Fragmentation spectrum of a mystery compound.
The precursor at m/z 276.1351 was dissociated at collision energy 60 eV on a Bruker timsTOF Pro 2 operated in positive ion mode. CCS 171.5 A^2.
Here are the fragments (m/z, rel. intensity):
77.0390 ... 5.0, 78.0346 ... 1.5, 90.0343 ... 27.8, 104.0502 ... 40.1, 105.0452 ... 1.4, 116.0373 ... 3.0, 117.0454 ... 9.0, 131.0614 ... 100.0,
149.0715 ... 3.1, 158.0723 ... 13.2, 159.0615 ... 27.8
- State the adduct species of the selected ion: [M+H]+
- What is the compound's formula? C14H17N3O3
- What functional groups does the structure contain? amide; alcohol; benzene ring; imidazole
- What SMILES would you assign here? Cc1nc2c(C(=O)NC3CC(O)C(O)C3)cccc2[nH]1
- Name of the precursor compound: N-[(1R,3R,4S)-3,4-dihydroxycyclopentyl]-2-methyl-1H-1,3-benzodiazole-4-carboxamide
